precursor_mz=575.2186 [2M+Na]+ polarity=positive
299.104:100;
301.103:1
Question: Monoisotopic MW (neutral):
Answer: 276.1144
Question: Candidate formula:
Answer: C11H20N2O4S
Question: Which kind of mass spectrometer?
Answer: Bruker timsTOF Pro 2
Question: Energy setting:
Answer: 20/40/60 eV combined
Question: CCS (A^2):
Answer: 223.0
